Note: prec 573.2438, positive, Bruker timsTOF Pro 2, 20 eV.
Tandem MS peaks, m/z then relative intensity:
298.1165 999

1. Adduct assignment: [2M+Na]+
2. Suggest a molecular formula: C14H17N3O3
3. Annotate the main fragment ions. 298.1165 C14H17N3NaO3+
